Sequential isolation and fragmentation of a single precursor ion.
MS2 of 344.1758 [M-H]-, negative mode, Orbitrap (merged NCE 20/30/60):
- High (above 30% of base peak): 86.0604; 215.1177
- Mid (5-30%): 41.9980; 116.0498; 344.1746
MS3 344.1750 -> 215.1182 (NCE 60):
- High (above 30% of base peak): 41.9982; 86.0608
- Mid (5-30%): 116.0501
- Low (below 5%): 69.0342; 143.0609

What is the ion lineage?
C22H22N3O- -(C9H7N)-> C13H15N2O-
FORMULA	C22H23N3O
SMILES	CCCC(=O)N(Cc1cccc2[nH]ccc12)Cc1cccc2[nH]ccc12
